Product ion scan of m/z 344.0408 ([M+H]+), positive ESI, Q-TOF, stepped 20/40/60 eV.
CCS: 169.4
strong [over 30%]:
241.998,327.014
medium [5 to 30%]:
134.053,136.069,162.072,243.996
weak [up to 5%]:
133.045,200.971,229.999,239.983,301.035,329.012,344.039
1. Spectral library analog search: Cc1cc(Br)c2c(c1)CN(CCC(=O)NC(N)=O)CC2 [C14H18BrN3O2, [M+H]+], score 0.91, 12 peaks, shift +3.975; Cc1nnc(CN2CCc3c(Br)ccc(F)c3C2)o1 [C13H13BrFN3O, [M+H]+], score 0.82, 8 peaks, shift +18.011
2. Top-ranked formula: C13H15BrFN3O2
3. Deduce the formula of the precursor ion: C13H16BrFN3O2+
4. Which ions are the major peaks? 327.014 C13H13BrFN2O2+; 241.998 C10H10BrFN+; 162.072 C10H9FN+; 136.069 C9H9F+; 134.053 C9H7F+
5. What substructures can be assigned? amide; imide; tertiary amine; urea; benzene ring; aryl fluoride; aryl bromide
6. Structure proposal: NC(=O)NC(=O)CCN1CCc2c(Br)ccc(F)c2C1
